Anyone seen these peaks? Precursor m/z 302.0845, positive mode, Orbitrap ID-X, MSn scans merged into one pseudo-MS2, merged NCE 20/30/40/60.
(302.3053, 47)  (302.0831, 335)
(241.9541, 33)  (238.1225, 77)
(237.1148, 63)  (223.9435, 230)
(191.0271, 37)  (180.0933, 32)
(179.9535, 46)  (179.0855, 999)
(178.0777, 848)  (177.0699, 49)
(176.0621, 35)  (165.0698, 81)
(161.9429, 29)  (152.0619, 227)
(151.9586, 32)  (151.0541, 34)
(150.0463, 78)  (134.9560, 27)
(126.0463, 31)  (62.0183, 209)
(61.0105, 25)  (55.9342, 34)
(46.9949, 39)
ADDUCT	[M+H]+
NEUTRAL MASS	301.0773
FORMULA	C16H15NO3S
PRECURSOR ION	C16H16NO3S+
GROUPS	amide; sulfone; benzene ring
SMILES	CNC(=O)C1c2ccccc2-c2ccccc2CS1(=O)=O
